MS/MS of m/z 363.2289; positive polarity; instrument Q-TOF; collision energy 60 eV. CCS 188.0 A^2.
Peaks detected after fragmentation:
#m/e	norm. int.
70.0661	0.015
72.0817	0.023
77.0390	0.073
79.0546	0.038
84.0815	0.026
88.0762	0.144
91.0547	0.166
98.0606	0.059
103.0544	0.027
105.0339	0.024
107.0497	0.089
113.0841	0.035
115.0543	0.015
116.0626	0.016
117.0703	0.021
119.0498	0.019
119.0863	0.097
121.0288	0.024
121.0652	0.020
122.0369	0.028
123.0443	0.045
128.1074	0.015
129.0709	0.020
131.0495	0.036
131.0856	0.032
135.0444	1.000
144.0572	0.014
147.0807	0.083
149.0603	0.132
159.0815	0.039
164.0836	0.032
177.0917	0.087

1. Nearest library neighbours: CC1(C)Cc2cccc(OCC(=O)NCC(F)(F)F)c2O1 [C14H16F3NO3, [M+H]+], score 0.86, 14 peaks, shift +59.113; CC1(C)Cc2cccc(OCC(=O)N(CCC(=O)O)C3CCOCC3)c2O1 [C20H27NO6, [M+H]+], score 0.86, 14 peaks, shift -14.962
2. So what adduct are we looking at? [M+H]+
3. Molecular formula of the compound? C20H30N2O4
4. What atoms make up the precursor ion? C20H31N2O4+
5. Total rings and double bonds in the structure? 7
6. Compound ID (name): 2-[(2,2-dimethyl-2,3-dihydro-1-benzofuran-7-yl)oxy]-N-[2-methyl-2-(morpholin-4-yl)propyl]acetamide
7. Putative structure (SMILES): CC1(C)Cc2cccc(OCC(=O)NCC(C)(C)N3CCOCC3)c2O1
